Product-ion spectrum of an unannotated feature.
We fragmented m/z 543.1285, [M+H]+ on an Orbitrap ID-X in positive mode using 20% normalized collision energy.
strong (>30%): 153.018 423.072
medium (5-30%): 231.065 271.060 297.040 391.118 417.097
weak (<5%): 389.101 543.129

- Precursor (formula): C30H23O10+
- Name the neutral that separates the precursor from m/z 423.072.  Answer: C8H8O
- Assigned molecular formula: C30H22O10
- Which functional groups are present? ketone, phenol, benzene ring
- SMILES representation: O=C1CC(c2ccc(O)cc2)Oc2c1c(O)cc(O)c2C1C(=O)c2c(O)cc(O)cc2OC1c1ccc(O)cc1
